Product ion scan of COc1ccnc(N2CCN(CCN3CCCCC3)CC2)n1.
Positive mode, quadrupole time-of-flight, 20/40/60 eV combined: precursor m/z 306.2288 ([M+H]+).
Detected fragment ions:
**below 5%** 109.0398, 138.0671, 150.0673, 150.1033, 192.1012
**5-30%** 152.0824
**above 30% of base peak** 112.1126, 178.0983, 221.1406, 306.2300
Ion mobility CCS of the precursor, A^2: 177.4
